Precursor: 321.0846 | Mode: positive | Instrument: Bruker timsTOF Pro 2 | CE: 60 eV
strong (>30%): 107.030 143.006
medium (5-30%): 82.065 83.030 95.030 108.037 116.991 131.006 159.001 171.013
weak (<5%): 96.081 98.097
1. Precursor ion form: [M+H]+
2. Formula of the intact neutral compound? C13H18ClFN2O2S
3. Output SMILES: CNCC1CCCN1S(=O)(=O)c1cc(C)c(F)cc1Cl
